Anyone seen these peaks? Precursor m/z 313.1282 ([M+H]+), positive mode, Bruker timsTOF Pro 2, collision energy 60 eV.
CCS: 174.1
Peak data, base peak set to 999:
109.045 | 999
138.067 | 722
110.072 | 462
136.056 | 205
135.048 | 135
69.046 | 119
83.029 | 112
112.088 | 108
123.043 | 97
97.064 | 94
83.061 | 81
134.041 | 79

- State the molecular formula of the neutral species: C14H15F3N4O
- Annotated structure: Cc1cc(NC(=O)NCC(F)(F)c2cccc(F)c2)nn1C
